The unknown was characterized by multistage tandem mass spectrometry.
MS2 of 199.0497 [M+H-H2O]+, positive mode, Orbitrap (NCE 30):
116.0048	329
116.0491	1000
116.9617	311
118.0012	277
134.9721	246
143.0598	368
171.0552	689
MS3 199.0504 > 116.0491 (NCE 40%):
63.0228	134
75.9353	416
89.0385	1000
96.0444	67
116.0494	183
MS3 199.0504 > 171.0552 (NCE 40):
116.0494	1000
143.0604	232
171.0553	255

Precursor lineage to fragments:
C11H7N2O2+ -(CO)-> C10H7N2O+
Formula	C11H8N2O3
Smiles	O=C(O)c1ccc(-c2ccccn2)[nH]c1=O
